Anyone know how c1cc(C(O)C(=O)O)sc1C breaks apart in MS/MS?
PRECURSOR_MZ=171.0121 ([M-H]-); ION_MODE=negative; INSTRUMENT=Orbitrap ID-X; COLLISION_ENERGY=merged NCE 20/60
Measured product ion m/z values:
high [> 30 %] | 93.0340 / 127.0217 [C6H7OS-]
mid [5–30 %] | 171.0113 [C7H7O3S-] / 65.0391
low [≤ 5 %] | 69.0341 / 56.9800
